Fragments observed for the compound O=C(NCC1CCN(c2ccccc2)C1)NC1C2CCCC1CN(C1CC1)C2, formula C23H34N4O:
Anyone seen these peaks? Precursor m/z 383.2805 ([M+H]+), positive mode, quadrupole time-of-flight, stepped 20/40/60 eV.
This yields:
Ion m/z: 158.0972 160.1126 164.1440 165.1027 181.1702 203.1186 207.1498 383.2815
int: 10 12 22 8 7 48 100 55
assignment: [C11H12N+] [C11H14N+] [C11H18N+] [C9H13N2O+] [C11H21N2+] [C12H15N2O+] [C12H19N2O+] [C23H35N4O+]
Ion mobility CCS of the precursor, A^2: 188.5
